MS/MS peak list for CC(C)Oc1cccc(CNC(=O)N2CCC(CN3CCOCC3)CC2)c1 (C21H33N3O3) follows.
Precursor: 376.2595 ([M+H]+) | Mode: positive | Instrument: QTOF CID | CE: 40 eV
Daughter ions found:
strong (>30%): 98.0967 100.0759
medium (5-30%): 107.0496 149.0968 211.1448
weak (<5%): 124.0760 126.0916 246.1860
